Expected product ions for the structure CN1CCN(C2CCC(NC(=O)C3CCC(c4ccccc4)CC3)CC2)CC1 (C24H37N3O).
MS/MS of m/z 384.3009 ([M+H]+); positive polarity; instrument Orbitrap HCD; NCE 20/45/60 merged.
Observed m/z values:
strong (>30%): 384.301 101.107
medium (5-30%): 91.054 81.070 204.139 58.065 284.202 56.049 98.096 159.117 181.170
weak (<5%): 99.091
